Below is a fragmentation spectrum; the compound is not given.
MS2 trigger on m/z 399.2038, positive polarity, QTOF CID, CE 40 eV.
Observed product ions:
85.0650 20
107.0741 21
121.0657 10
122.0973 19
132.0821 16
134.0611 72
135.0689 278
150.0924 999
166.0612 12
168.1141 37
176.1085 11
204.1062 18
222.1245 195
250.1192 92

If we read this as [M+H]+, the neutral should be 399.2038 - 1.0073 = 398.1965 Da.
Accurate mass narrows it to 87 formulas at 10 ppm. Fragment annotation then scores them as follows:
C18H27FN4O5 -0.1 ppm, 100%
C14H26N10O2S +1.1 ppm, 100%
C19H31N2O5P -1.3 ppm, 100%
C21H26N4O4 +2.8 ppm, 99%
Fragment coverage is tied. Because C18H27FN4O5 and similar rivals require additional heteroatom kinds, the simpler C21H26N4O4 is chosen (+2.8 ppm; RDBE 11).
Fragment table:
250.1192 C12H16N3O3+, loss of C9H11NO
222.1245 C11H16N3O2+, loss of C10H11NO2
168.1141 C8H14N3O+, loss of C13H13NO3
150.0924 C9H12NO+, loss of C12H15N3O3
134.0611 C8H8NO+, loss of C13H19N3O3
Compound: c1c(C)ccc(OC)c1N1CC(C(=O)Nc2cnn(CC3CCCO3)c2)CC1=O; Formula: C21H26N4O4
